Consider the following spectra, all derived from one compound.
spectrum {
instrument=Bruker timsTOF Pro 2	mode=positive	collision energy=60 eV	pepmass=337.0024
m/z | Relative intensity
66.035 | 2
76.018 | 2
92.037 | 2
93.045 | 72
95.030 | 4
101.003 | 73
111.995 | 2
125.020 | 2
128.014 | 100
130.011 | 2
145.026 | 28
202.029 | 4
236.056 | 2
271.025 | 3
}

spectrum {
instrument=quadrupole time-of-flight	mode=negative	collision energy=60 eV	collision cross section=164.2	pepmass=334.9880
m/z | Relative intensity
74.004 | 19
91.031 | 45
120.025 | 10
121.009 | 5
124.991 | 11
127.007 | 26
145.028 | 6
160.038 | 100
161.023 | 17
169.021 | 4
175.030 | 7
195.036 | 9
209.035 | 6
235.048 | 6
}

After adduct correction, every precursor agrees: 335.9951 from 337.0024 as [M+H]+; 335.9953 from 334.9880 as [M-H]-.
formula: C12H8ClF3N2O2S
fragments: from the [M+H]+ precursor, 145.026 C7H4F3+, 93.045 C5H5N2+
smiles: O=S(=O)(Nc1ncccc1Cl)c1cccc(C(F)(F)F)c1
